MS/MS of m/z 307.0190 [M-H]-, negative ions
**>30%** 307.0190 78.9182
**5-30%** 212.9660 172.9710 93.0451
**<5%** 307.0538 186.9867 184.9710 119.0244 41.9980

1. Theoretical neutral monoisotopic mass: 308.0273
2. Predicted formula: C12H13BrN4O
3. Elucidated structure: n1cccc(NC(=O)Cn2nc(C)c(Br)c2C)c1
4. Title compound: 2-(4-bromo-3,5-dimethyl-1H-pyrazol-1-yl)-N-(3-pyridinyl)acetamide
5. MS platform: Orbitrap ID-X
6. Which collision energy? merged NCE 20/45/60
